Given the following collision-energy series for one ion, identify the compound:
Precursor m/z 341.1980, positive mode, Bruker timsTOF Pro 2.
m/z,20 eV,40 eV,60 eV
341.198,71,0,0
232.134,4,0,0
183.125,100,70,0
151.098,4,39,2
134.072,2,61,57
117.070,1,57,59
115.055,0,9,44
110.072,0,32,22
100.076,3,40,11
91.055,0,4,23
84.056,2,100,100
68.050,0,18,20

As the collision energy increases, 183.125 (C8H15N4O+) gives way to 84.056 (C3H6N3+) as the dominant ion.
How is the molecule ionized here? [M+H]+
MS2 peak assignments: 183.125 C8H15N4O+; 151.098 C7H11N4+; 134.072 C7H8N3+; 117.070 C9H9+; 115.055 C9H7+; 110.072 C5H8N3+; 100.076 C5H10NO+; 91.055 C7H7+
Which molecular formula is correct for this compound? C19H24N4O2
Structure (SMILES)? COC1CC(c2nc(C)n[nH]2)N(C(=O)CCC=Cc2ccccc2)C1
